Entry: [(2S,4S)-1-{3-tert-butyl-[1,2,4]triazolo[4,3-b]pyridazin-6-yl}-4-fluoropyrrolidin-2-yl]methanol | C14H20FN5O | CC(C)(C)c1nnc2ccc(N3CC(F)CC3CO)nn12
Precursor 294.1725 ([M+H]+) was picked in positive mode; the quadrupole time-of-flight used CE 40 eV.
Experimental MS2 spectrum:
|| m/z || intensity ||
|| 80.050 || 5 ||
|| 102.072 || 14 ||
|| 118.066 || 7 ||
|| 121.051 || 16 ||
|| 153.083 || 5 ||
|| 156.082 || 68 ||
|| 161.083 || 10 ||
|| 162.086 || 5 ||
|| 165.083 || 8 ||
|| 177.114 || 27 ||
|| 200.094 || 14 ||
|| 204.125 || 6 ||
|| 220.100 || 17 ||
|| 238.111 || 19 ||
|| 256.156 || 19 ||
|| 274.167 || 10 ||
|| 276.162 || 12 ||
|| 278.142 || 10 ||
|| 279.150 || 15 ||
|| 294.173 || 100 ||
Collision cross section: 168.7
